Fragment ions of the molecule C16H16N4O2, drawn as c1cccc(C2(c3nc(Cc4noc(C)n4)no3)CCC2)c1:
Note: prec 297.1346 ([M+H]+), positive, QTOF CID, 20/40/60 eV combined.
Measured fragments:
77.039 20
91.055 56
103.055 100
115.055 16
117.070 37
131.086 94
269.103 24
297.135 54
